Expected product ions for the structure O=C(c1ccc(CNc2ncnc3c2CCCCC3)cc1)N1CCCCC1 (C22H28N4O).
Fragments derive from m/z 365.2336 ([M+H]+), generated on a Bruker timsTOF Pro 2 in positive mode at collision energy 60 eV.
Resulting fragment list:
big peaks (> 30 %): 91.0547, 174.1284 | mid-size peaks (5–30 %): 84.0816, 184.1128, 201.1156, 202.1234 | small peaks (≤ 5 %): 105.0704, 118.0422, 118.0657, 173.1206, 187.0997, 252.1505
Collision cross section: 205.1
